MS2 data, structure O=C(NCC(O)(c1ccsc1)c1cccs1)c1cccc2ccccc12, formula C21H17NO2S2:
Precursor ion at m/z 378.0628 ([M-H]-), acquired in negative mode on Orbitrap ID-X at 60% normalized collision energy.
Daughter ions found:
(41.9980; 9)
(82.9955; 93)
(110.9905; 4)
(138.0012; 68)
(139.0090; 26)
(165.9960; 100)
(166.0653; 12)
(182.0604; 16)
(210.0552; 10)
(234.0554; 5)
(276.0480; 16)
(294.0587; 4)
